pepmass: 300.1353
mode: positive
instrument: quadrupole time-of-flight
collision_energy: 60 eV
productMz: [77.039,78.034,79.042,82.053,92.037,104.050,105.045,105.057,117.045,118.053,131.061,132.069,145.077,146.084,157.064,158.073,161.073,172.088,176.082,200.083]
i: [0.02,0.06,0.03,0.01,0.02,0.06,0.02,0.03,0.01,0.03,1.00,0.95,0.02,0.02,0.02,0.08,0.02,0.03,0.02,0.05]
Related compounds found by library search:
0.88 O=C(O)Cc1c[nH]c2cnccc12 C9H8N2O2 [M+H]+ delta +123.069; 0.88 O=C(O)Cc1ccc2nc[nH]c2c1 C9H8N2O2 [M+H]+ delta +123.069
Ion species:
[M+H]+
Molecular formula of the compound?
C16H17N3O3
Proposed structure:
Cc1cn2cc(C(=O)NC3CC3C3CC3C(=O)O)ccc2n1
